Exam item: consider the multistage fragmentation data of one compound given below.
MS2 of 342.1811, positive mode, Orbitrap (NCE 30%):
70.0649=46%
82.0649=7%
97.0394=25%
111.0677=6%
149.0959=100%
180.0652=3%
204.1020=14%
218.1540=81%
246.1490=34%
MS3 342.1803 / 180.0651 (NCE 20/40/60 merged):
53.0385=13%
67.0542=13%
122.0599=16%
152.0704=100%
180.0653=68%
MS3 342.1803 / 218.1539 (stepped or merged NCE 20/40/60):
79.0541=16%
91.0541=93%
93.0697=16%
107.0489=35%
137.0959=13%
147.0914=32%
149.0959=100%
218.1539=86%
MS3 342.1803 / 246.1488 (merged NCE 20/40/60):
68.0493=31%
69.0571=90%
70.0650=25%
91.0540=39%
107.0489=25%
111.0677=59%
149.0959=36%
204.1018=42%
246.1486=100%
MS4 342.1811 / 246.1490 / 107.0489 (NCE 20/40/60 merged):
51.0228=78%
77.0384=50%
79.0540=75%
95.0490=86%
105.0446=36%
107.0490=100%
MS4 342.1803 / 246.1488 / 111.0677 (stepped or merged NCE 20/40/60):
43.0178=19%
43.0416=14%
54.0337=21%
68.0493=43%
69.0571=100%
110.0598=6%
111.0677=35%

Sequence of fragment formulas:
C19H24N3O3+, minus C5H4N2O2 gives C14H20NO+
C19H24N3O3+, minus C4H4N2O gives C15H20NO2+, minus C8H13NO gives C7H7O+
C19H24N3O3+, minus C4H4N2O gives C15H20NO2+, minus C9H11O gives C6H9NO+
Q: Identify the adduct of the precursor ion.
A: [M+H]+
Q: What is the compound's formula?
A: C19H23N3O3
Q: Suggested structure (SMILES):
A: N1(C(=O)COc2ccc(C(C)C)cc2)CCC(Oc2ncccn2)C1
